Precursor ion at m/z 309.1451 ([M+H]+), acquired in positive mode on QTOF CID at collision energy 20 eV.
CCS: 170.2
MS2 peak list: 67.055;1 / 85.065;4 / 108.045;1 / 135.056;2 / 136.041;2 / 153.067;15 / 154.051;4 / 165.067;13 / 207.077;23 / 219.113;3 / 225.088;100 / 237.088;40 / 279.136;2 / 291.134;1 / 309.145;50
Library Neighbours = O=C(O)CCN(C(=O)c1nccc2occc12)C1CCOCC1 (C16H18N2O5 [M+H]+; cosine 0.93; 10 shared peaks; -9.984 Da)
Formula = C15H20N2O5
Fragments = 237.088 C11H13N2O4+, 225.088 C10H13N2O4+, 207.077 C10H11N2O3+, 165.067 C8H9N2O2+, 153.067 C7H9N2O2+
Smiles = COc1ccnc(C(=O)N(CCC(=O)O)C2CCOCC2)c1
